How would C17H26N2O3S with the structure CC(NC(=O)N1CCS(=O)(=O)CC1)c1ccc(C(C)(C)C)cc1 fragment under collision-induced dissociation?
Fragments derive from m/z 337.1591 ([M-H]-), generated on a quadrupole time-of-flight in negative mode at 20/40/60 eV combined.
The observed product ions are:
63.9636 135
64.9710 53
133.1014 21
134.0281 999
202.1232 51
219.1494 84
245.1658 191
337.1595 109
Ion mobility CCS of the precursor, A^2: 189.8
